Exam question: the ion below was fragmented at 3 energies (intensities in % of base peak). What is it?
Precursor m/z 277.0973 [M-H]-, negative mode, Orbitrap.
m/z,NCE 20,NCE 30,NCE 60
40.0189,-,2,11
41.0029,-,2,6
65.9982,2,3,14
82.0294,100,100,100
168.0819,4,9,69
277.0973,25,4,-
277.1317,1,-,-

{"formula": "C17H14N2O2", "smiles": "CC(O)=C(C#N)C(=O)Nc1ccc(-c2ccccc2)cc1", "name": "hDHODH-IN-1"}
